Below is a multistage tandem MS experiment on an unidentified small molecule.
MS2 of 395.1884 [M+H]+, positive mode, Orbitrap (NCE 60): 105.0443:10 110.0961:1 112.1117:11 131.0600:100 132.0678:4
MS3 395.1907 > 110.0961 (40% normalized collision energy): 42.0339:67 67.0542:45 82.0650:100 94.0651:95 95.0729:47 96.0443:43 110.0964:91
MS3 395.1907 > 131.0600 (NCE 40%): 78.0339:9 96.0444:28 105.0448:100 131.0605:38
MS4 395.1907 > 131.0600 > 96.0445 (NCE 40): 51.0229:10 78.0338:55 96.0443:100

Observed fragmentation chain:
C22H27N4OS+ -(C15H15N3OS)-> C7H12N+
C22H27N4OS+ -(C14H20N2OS)-> C8H7N2+
1. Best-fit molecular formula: C22H26N4OS
2. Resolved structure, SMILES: CN1CCC(CNC(=O)c2ccccc2SCc2cn3ccccc3n2)CC1
